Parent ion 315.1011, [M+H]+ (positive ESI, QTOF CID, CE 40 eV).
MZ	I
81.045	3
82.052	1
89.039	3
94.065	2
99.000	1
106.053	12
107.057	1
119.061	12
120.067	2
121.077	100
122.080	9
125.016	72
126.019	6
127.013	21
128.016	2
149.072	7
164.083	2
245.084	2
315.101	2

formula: C16H15ClN4O
smiles: Clc1ccccc1Cc1noc(C2CCn3ccnc3C2)n1
name: 3-[(2-chlorophenyl)methyl]-5-{5H,6H,7H,8H-imidazo[1,2-a]pyridin-7-yl}-1,2,4-oxadiazole
